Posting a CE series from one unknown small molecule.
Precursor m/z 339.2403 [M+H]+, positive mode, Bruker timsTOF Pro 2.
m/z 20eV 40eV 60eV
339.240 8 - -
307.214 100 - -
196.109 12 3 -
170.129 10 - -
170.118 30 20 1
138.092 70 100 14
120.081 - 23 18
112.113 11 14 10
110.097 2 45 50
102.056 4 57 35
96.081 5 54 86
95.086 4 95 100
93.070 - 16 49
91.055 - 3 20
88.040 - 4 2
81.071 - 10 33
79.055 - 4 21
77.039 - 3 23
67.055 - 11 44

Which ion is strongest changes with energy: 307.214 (C16H27N4O2+) at the low end, 95.086 (C7H11+) at the high end.
FRAGMENTS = 307.214 C16H27N4O2+, 196.109 C9H14N3O2+, 170.129 C8H16N3O+, 170.118 C9H16NO2+, 138.092 C8H12NO+, 120.081 C8H10N+, 112.113 C7H14N+, 110.097 C7H12N+
FORMULA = C17H30N4O3
SMILES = COC1(C)CCCN(C(=O)NC(C)c2nc(C(C)(C)C)no2)CC1
NAME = N-[1-(3-tert-butyl-1,2,4-oxadiazol-5-yl)ethyl]-4-methoxy-4-methylazepane-1-carboxamide
